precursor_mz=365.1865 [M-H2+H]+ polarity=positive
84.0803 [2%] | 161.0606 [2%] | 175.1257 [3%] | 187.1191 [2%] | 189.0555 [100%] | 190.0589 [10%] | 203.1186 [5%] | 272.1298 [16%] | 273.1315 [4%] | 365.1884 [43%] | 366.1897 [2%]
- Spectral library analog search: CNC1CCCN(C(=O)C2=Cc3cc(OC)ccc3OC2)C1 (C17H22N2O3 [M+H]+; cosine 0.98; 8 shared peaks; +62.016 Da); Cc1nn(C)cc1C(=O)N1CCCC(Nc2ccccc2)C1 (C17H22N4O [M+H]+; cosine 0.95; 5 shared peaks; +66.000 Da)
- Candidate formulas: C9H25F3N8O4 (-0.6 ppm), C17H29F3N2OS (-1.1 ppm), C22H26N2O3 (+1.4 ppm); 51 CHNOPSFCl formulas within 10 ppm
- Formula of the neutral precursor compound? C22H26N2O3
- Top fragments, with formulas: 272.1298 C16H18NO3+, 203.1186 C12H15N2O+, 189.0555 C11H9O3+
- Indicative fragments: 84.0803 = tetrahydropyridinium (piperidine type)
- Anyone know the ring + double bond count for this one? 11
- What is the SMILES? COc1ccc2c(c1)CC(C(=O)N1CCCC(Nc3ccccc3)C1)CO2
- MS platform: Bruker timsTOF Pro 2
- CE: 20 eV
- Collision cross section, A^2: 193.8
